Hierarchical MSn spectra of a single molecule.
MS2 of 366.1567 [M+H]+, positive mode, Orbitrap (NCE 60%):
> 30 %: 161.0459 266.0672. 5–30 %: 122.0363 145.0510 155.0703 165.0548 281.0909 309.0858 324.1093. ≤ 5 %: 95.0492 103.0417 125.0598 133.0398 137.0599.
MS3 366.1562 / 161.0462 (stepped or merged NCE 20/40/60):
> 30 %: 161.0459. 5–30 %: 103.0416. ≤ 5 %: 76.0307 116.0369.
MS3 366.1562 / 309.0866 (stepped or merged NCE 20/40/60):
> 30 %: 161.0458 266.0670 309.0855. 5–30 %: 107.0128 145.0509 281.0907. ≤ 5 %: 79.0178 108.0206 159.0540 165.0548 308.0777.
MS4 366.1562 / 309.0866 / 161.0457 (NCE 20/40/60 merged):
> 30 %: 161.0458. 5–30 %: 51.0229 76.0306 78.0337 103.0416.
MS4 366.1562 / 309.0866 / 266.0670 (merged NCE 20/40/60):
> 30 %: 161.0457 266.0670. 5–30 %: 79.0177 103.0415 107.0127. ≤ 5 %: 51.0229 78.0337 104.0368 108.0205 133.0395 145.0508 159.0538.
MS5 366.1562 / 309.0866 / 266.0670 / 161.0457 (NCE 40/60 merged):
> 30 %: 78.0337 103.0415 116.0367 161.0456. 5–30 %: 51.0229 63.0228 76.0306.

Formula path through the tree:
C19H20N5O3+, minus C4H9 gives C15H11N5O3+
Formula: C19H19N5O3
Name: 6-[5-(3,5-DIMETHOXYPHENYL)-1,2,4-OXADIAZOL-3-YL]-1-(PROPAN-2-YL)-1H-1,2,3-BENZOTRIAZOLE
Smiles: COc1cc(OC)cc(-c2nc(-c3ccc4nnn(C(C)C)c4c3)no2)c1
